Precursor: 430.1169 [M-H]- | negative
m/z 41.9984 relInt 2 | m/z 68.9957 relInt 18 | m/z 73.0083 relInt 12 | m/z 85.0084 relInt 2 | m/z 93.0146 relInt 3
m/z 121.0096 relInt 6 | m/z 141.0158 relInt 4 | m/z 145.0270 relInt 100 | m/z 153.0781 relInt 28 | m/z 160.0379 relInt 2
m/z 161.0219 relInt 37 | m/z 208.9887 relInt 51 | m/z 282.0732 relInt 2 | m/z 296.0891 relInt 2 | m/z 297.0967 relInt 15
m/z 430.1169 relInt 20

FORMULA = C17H20F3N5O3S
FRAGMENTS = 208.9887 C7H4F3O2S-; 145.0270 C7H4F3-; 68.9957 CF3-
SMILES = CN(C)c1nc(N2CCOCC2)ncc1NS(=O)(=O)c1cccc(C(F)(F)F)c1
INSTRUMENT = Orbitrap ID-X, MSn scans merged into one pseudo-MS2
COLLISION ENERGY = merged NCE 20/40/60
